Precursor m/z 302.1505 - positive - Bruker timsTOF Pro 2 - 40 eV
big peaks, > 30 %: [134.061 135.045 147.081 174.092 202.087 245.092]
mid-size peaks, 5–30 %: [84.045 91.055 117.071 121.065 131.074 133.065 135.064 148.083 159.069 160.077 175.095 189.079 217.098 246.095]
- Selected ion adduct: [M+H]+
- What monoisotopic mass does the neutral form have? 301.1426
- Best-fit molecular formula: C16H19N3O3
- What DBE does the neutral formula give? 9
- Which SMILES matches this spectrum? COc1ccc(-c2nc(CCNC(=O)N3CCC3)co2)cc1
- Putative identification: N-{2-[2-(4-methoxyphenyl)-1,3-oxazol-4-yl]ethyl}azetidine-1-carboxamide
